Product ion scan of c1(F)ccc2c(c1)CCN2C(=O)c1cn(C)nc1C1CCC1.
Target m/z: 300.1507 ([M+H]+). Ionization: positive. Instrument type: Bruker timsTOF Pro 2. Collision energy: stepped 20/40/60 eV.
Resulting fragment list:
high [over 30%]: 135.056 [C7H7N2O+] / 163.088 [C9H11N2O+] / 300.151 [C17H19FN3O+]. mid [5 to 30%]: 94.066 / 123.056 [C6H7N2O+] / 135.093 / 136.064 [C7H8N2O+] / 146.041 [C9H5FN+] / 164.052 [C9H7FNO+] / 258.105 [C14H13FN3O+]. low [up to 5%]: 77.039 / 95.063 / 107.064 / 108.081 / 109.044 [C7H6F+] / 120.069 / 121.077 [C7H9N2+] / 133.077 / 165.103 [C9H13N2O+] / 272.120 [C15H15FN3O+].
CCS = 170.7
